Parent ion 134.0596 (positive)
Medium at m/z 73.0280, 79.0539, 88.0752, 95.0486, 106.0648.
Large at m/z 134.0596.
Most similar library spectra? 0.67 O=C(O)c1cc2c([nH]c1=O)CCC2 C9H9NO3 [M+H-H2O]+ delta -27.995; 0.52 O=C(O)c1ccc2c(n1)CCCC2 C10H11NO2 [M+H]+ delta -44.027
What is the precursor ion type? [M+H-2H2O]+
Empirical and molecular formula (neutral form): C8H11NO3
Which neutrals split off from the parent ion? CO (carbon monoxide) to 106.0648
How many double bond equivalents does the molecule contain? 4
Origin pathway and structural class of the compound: Alkaloids > Nicotinic acid alkaloids > Pyridine alkaloids
Please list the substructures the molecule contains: alcohol, pyridine
Which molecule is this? pyridoxine
Q: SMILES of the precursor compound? Cc1ncc(CO)c(CO)c1O
Natural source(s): Homo sapiens, Escherichia coli
MS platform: Orbitrap ID-X
Collision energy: NCE 20
